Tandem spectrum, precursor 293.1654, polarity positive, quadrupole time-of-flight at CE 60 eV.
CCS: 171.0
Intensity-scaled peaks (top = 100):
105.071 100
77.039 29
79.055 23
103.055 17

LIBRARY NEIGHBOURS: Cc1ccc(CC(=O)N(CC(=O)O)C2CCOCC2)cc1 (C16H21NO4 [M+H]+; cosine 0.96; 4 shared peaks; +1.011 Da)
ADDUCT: [M+H]+
CANDIDATE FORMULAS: C11H22ClFN6 (+0.9 ppm), C19H20N2O (+1.9 ppm), C9H21FN8S (-4.3 ppm), C13H22F2N2O3 (-5.9 ppm), C14H26FO3P (-7.7 ppm); 16 CHNOPSFCl formulas within 10 ppm
FORMULA: C19H20N2O
DIAGNOSTIC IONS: 77.039 = phenyl
SMILES: Cc1ccccc1CN(C)C(=O)NCC#Cc1ccccc1
NAME: 3-methyl-3-[(2-methylphenyl)methyl]-1-(3-phenylprop-2-yn-1-yl)urea
